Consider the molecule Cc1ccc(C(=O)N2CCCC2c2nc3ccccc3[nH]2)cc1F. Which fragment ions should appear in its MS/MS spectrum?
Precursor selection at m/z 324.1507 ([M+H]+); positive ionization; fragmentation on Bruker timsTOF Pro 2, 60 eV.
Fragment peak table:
over 30%	109.0451, 156.0689, 137.0403
5 to 30%	171.0925, 83.0293, 169.0764, 119.0607, 131.0610
CCS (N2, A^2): 180.4
